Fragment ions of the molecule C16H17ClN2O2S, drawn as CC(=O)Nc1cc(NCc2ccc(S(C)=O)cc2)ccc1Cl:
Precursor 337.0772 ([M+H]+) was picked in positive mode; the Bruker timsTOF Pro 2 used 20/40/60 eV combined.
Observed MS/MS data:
     mass    Height assignment
=============================
  107.051         5
  121.011         2    C7H5S+
  122.019         9    C7H6S+
  137.043        53    C8H9S+
  138.014         6
  139.022        11   C7H7OS+
  142.030         9   C9H4NO+
  149.072         3
  155.038         4 C7H8ClN2+
  245.075         4 C13H13N2OS+
  278.064         8 C14H15ClN2S+
  280.044        29
  295.067       100 C14H16ClN2OS+
  337.078         6 C16H18ClN2O2S+
Collision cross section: 169.6
